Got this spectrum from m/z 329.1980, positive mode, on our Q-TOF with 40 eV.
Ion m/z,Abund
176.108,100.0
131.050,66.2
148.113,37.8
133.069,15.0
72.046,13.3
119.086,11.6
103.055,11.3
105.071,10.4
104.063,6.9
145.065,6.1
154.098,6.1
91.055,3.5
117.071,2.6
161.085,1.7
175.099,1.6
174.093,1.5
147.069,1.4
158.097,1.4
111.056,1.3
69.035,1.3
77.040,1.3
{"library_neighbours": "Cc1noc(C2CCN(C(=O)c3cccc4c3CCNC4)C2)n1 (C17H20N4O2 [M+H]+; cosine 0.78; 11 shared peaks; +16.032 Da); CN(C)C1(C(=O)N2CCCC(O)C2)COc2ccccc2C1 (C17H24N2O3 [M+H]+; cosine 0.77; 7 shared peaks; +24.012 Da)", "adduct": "[M+H]+", "neutral_mass": "328.1899", "candidate_formulas": "C18H24N4O2 (+2.4 ppm), C14H29FO7 (+3.0 ppm), C15H28ClF3N2 (+4.3 ppm), C11H29N4O5P (+9.6 ppm); 30 CHNOPSFCl formulas within 10 ppm", "formula": "C18H24N4O2", "diagnostic_ions": "91.055 = benzyl/tropylium", "smiles": "CC(NC1CC(O)C1n1cccn1)c1ccc(C(=O)N(C)C)cc1"}
